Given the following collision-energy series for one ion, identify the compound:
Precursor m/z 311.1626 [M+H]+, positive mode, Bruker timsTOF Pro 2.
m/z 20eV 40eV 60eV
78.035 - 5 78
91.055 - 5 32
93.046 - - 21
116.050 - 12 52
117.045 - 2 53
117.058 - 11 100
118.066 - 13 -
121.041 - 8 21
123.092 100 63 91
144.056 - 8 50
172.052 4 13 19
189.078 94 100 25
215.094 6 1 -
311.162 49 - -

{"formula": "C16H18N6O", "name": "N-[1-(3,5-dimethyl-1H-pyrazol-4-yl)ethyl]-6-(1H-pyrazol-1-yl)pyridine-3-carboxamide", "smiles": "Cc1n[nH]c(C)c1C(C)NC(=O)c1ccc(-n2cccn2)nc1"}
